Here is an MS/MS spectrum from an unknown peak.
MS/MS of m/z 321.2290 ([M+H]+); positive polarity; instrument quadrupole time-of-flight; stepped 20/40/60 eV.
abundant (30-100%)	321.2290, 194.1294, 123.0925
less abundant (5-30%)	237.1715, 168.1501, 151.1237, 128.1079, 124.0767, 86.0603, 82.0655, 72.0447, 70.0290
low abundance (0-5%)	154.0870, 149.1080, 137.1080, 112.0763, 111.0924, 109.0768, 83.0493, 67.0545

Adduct [M+H]+ -> M = 321.2290 - 1.0073 = 320.2217 Da
At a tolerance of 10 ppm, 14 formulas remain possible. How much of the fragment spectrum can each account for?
C17H28N4O2 +1.6 ppm, 100%
C12H29ClN8 +4.2 ppm, 43%
C10H25FN10O +6.4 ppm, 62%
C15H27F3N4 +9.2 ppm, 77%
C13H24N10 +9.9 ppm, 78%
Annotation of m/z 128.1079 as C7H14NO+ requires C17H28N4O2; C13H24N10 cannot supply it.
The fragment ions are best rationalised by C17H28N4O2 (delta +1.6 ppm, RDBE 6).
Given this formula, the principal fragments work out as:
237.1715 C12H21N4O+, loss of C5H8O
194.1294 C10H16N3O+, loss of C7H13NO
151.1237 C9H15N2+, loss of C8H14N2O2
128.1079 C7H14NO+, loss of C10H15N3O
124.0767 C7H10NO+, loss of C10H19N3O
123.0925 C7H11N2+, loss of C10H18N2O2
86.0603 C4H8NO+, loss of C13H21N3O
72.0447 C3H6NO+, loss of C14H23N3O
70.0290 C3H4NO+, loss of C14H25N3O
Substructures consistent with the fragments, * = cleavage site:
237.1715 *CCN(*)C(=O)NCCCc1c(C)nn(C)c1C
194.1294 *C(=O)NCCCc1c(C)nn(C)c1C
151.1237 *CCCc1c(C)nn(C)c1C
128.1079 *N1CCOCC1C1CC1
Note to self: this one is Cc1nn(C)c(C)c1CCCNC(=O)N1CCOCC1C1CC1, C17H28N4O2.
